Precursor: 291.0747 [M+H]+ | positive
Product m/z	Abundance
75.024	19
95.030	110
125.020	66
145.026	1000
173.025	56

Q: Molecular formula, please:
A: C15H9F3N2O
Q: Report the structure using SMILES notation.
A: c1cc(C#N)cc(NC(=O)c2ccc(C(F)(F)F)cc2)c1
Q: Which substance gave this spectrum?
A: N-(3-cyanophenyl)-4-(trifluoromethyl)benzamide
Q: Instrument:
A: Bruker timsTOF Pro 2
Q: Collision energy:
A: 60 eV
Q: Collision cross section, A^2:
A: 169.3
